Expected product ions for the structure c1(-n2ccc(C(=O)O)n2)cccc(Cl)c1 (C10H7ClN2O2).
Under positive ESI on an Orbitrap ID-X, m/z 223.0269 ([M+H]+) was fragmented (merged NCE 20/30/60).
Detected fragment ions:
# > 30 %
223.0268 [C10H8ClN2O2+]	142.0522 [C9H6N2+]
# 5–30 %
114.0334	115.0413	205.0164 [C10H6ClN2O+]	150.0101	129.0097
# ≤ 5 %
139.0055	122.9991	141.0443 [C9H5N2+]	75.0225 [C6H3+]	133.0518	170.0471 [C10H6N2O+]
